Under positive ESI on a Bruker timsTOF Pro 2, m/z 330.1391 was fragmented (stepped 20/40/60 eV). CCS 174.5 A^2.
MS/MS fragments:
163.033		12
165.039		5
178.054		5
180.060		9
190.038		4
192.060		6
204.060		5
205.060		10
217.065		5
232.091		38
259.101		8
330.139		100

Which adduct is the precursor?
[M+H]+
Formula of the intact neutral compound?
C16H19N5OS
Which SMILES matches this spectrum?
CCc1nc(C2CCCN2c2ncnc3sc(CC)cc23)no1
